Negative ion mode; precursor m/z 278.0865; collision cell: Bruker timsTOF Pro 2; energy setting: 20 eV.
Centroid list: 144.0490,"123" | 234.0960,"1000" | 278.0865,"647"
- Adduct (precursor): [M-H]-
- Determine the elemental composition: C14H17NO3S
- Parent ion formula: C14H16NO3S-
- Which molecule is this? 4-{[(thian-4-yl)formamido]methyl}benzoic acid
- Which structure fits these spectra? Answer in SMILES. c1cc(CNC(=O)C2CCSCC2)ccc1C(=O)O
